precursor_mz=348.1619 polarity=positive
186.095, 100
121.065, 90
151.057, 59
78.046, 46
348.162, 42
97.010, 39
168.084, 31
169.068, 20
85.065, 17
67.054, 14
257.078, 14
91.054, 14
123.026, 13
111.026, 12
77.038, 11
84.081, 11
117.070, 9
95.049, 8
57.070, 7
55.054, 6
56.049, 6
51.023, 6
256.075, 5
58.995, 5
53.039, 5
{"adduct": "[M+H]+", "candidate_formulas": "C16H23F2NO5 (+0.6 ppm), C19H25NO3S (-2.6 ppm), C10H24F2N5O4P (+3.5 ppm), C19H22FNO4 (+3.9 ppm), C16H27Cl2N3O (+4.3 ppm); 26 CHNOPSFCl formulas within 5 ppm", "formula": "C19H25NO3S", "fragments": "186.095 C9H16NOS+, 151.057 C9H11S+, 121.065 C8H9O+, 97.010 C5H5S+, 78.046 C6H6+", "groups": "amide, alcohol, methoxy, benzene ring, thiophene", "smiles": "COc1ccc(CCC(=O)NCCC(CCO)c2cccs2)cc1", "instrument": "Orbitrap ID-X, MSn scans merged into one pseudo-MS2", "collision_energy": "NCE 20/30/40/60 merged"}
